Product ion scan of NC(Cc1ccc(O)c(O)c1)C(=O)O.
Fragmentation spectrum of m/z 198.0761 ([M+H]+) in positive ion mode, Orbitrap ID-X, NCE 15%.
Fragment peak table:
[135.044] 0.15
[139.039] 0.29
[152.071] 1.00
[163.039] 0.07
[181.050] 0.58
[198.076] 0.23
